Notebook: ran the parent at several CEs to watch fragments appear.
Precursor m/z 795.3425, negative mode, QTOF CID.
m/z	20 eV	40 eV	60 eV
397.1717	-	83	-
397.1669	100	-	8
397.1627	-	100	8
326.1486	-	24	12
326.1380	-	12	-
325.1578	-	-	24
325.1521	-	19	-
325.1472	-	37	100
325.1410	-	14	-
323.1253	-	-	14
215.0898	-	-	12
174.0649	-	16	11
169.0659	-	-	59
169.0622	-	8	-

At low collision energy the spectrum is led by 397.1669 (C24H21N4O2-); at high energy, 325.1472 (C21H17N4-) takes over.
What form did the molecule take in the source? [2M-H]-. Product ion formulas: 397.1669 C24H21N4O2-; 325.1472 C21H17N4-; 169.0659 C12H9O-. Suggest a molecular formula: C24H22N4O2. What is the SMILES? CC(Oc1ccc(-c2ccccc2)cc1)C(=O)Nc1cccc(-c2nncn2C)c1.
